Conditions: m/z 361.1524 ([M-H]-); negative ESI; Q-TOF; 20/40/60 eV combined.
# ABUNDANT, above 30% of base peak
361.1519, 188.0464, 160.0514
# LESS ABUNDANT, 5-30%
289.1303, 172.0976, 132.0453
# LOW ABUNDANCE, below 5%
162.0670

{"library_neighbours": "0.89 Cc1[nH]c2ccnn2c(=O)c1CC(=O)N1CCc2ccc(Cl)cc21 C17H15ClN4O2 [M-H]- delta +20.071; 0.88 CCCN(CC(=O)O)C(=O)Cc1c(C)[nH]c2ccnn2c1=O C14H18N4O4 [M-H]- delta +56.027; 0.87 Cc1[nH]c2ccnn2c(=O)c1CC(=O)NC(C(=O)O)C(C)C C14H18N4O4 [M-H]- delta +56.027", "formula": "C17H22N4O5", "fragments": "289.1303 C14H17N4O3-, 188.0464 C9H6N3O2-, 160.0514 C8H6N3O-", "rdbe": "9", "smiles": "Cc1[nH]c2ccnn2c(=O)c1CC(=O)N(CCC(=O)O)CC1CCCO1"}
